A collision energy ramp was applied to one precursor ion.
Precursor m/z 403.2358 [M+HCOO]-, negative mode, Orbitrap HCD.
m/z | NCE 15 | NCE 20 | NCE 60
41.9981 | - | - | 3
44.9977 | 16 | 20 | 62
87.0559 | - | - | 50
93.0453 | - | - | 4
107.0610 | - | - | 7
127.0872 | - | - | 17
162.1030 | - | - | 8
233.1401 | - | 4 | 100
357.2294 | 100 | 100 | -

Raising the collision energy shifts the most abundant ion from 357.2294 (C20H29N4O2-) to 233.1401 (C12H17N4O-).
Exercise: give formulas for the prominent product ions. 357.2294 C20H29N4O2-; 233.1401 C12H17N4O-; 127.0872 C6H11N2O-; 87.0559 C3H7N2O-
Neutral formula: C20H30N4O2
SMILES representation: CC(NC(=O)CC1CCCCC1)C(=O)NC1CCN(c2ccccn2)C1
